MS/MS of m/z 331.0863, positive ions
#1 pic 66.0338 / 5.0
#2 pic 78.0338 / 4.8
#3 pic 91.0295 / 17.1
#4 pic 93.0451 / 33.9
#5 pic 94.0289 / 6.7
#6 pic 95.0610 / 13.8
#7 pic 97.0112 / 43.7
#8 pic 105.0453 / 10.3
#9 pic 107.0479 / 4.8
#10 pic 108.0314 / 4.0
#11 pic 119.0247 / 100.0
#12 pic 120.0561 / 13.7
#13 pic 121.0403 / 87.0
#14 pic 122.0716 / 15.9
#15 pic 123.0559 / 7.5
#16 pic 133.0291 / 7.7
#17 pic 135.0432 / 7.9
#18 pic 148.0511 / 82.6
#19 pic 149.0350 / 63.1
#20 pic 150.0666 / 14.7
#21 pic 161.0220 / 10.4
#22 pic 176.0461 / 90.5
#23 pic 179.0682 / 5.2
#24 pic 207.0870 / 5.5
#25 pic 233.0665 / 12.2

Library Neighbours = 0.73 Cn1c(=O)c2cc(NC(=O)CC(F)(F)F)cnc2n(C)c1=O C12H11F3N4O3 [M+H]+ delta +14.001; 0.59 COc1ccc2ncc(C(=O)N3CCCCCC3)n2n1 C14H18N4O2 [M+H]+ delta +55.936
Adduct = [M+H]+
Formula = C15H14N4O3S
Precursor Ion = C15H15N4O3S+
Fragments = 176.0461 C8H6N3O2+, 148.0511 C7H6N3O+, 97.0112 C5H5S+
Groups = amide, pyridine, thiophene, pyrimidine
Smiles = Cn1c(=O)c2cc(NC(=O)Cc3cccs3)cnc2n(C)c1=O
Name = N-{1,3-dimethyl-2,4-dioxo-1H,2H,3H,4H-pyrido[2,3-d]pyrimidin-6-yl}-2-(thiophen-2-yl)acetamide
Instrument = Bruker timsTOF Pro 2
Collision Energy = 60 eV
Ccs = 179.6
